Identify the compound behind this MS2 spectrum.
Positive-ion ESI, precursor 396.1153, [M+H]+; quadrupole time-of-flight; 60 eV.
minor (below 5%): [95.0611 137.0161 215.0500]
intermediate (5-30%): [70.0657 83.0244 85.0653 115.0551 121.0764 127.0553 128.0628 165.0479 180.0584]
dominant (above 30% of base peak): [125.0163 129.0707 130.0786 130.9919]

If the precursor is [M+H]+, then M = 396.1153 - 1.0073 = 395.1080 Da.
Mass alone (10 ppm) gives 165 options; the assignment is C18H22ClN3O3S, error +2.5 ppm, RDBE 9.
Top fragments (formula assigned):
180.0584 C8H10N3S+, loss of C10H13ClO3
165.0479 C8H9N2S+, loss of C10H14ClNO3
130.0786 C10H10+, loss of C8H13ClN3O3S
129.0707 C10H9+, loss of C8H14ClN3O3S
128.0628 C10H8+, loss of C8H15ClN3O3S
125.0163 C5H5N2S+, loss of C13H18ClNO3
115.0551 C9H7+, loss of C9H16ClN3O3S
Final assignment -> 4-{[2-(2-chlorophenyl)pyrrolidin-1-yl]sulfonyl}-1-(oxan-4-yl)-1H-pyrazole, C18H22ClN3O3S, O=S(=O)(c1cnn(C2CCOCC2)c1)N1CCCC1c1ccccc1Cl
